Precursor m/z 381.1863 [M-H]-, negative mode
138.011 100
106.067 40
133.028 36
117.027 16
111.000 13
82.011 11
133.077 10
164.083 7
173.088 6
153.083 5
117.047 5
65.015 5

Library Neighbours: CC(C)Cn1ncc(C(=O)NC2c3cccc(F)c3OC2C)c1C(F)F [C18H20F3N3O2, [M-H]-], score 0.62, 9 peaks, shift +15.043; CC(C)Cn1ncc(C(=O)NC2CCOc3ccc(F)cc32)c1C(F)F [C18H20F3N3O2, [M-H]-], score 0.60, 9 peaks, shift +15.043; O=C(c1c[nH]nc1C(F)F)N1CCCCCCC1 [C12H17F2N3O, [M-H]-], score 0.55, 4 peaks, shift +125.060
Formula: C17H24F2N6O2
Fragments: 138.011 C5HFN3O-; 117.027 C4H3F2N2-; 106.067 C7H8N-
Smiles: COCc1nc2n(n1)CC(NC(=O)c1cnn(CC(C)C)c1C(F)F)CC2
Instrument: Bruker timsTOF Pro 2
Collision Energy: 60 eV
Ccs: 198.6
